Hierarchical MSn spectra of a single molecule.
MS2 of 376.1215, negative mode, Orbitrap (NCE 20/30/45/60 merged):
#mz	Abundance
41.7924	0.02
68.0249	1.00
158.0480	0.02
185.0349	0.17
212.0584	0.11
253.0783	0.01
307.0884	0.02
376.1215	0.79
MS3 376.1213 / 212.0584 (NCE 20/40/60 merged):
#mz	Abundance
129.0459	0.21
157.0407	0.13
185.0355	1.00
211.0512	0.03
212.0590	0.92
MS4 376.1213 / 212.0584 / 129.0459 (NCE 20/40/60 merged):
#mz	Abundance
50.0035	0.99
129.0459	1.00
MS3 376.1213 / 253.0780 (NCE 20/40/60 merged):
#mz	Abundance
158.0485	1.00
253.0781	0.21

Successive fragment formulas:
C20H15FN5O2-, minus C5H5N3O gives C15H10FN2O-
State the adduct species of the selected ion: [M-H]-. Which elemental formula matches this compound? C20H16FN5O2. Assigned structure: O=C(CCn1ccnn1)Nc1ccc(Oc2ccc(F)cc2)c2ccncc12.
